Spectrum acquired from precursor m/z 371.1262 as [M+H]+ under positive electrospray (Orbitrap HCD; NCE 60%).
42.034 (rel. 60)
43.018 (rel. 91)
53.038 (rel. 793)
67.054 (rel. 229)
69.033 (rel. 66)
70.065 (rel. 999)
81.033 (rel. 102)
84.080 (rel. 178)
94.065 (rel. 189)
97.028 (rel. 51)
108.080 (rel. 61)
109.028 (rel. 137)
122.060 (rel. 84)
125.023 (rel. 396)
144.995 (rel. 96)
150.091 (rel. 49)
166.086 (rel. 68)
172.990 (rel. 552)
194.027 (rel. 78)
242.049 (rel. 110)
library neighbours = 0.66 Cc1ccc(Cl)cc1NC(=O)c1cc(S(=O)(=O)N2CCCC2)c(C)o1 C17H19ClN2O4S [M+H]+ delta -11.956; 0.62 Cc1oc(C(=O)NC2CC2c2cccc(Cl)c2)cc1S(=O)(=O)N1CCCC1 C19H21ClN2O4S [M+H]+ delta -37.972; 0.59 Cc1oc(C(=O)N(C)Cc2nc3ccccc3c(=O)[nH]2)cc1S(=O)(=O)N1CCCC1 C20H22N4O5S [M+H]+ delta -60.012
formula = C16H22N2O6S
precursor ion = C16H23N2O6S+
fragments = 172.990 C6H5O4S+, 70.065 C4H8N+, 53.038 C4H5+
diagnostic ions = 84.080 = tetrahydropyridinium (piperidine type); 70.065 = pyrrolinium (proline/pyrrolidine immonium)
rdbe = 7
smiles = Cc1oc(C(=O)N2CCCC(C(=O)O)C2)cc1S(=O)(=O)N1CCCC1
